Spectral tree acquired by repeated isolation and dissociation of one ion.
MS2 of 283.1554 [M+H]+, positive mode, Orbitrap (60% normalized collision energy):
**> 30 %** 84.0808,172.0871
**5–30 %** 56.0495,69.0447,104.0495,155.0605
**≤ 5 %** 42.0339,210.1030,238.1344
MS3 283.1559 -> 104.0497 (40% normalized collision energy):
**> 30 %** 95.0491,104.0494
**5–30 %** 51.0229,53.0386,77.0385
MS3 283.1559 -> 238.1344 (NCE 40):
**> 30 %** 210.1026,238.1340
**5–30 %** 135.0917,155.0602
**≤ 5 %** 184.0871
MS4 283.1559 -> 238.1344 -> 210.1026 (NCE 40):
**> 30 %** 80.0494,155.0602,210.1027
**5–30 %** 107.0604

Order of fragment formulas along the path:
C16H19N4O+ -(CH3NO)-> C15H16N3+ -(C2H4)-> C13H12N3+
formula: C16H18N4O
smiles: O=C1NCCCCC1Nc1ccnc(-c2ccccc2)n1
